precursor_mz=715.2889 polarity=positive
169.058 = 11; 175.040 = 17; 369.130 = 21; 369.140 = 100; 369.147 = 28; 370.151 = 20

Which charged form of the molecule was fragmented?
[2M+Na]+
Proposed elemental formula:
C16H21F3N2O3
Formula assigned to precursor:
C32H42F6N4NaO6+
Q: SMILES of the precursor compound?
CC(C)Oc1ccc(CNC(=O)C2COCCN2)c(C(F)(F)F)c1
Q: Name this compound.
N-{[4-(propan-2-yloxy)-2-(trifluoromethyl)phenyl]methyl}morpholine-3-carboxamide
MS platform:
Bruker timsTOF Pro 2
CE:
60 eV
CCS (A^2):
259.8
